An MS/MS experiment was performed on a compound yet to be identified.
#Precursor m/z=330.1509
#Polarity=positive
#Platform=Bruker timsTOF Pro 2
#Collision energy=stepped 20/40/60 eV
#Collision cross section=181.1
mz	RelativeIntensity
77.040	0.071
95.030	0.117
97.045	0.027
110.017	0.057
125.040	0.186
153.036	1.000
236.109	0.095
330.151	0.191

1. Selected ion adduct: [M+H]+
2. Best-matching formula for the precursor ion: C19H21FNO3+
3. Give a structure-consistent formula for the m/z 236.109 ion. C13H15FNO2+
4. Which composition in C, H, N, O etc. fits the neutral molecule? C19H20FNO3
5. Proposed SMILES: c1cc(F)c(OC)cc1C(=O)N1CCC(Oc2ccccc2)CC1
